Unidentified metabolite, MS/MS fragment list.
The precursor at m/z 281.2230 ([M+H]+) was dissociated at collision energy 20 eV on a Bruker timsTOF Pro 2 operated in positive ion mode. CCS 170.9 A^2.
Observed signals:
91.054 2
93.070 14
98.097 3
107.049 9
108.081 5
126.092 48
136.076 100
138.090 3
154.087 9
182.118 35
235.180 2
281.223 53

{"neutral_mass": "280.2151", "precursor_ion": "C16H29N2O2+", "fragments": "182.118 C10H16NO2+, 154.087 C8H12NO2+, 138.090 C8H12NO+, 136.076 C8H10NO+, 126.092 C7H12NO+, 108.081 C7H10N+, 107.049 C7H7O+, 93.070 C7H9+", "formula": "C16H28N2O2", "rdbe": "4", "groups": "urea, piperidine, pyrrolidine", "smiles": "CCOC1CC2(CCN(C(=O)N3CCCCC3C)C2)C1", "name": "2-ethoxy-6-(2-methylpiperidine-1-carbonyl)-6-azaspiro[3.4]octane"}
